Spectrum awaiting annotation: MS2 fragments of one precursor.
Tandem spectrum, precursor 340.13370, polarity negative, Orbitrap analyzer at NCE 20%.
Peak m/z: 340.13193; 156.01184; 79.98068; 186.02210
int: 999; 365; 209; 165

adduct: [M-H]-
formula: C15H23N3O4S
name: Levosulpiride
smiles: CCN1CCCC1CNC(=O)c1cc(S(N)(=O)=O)ccc1OC
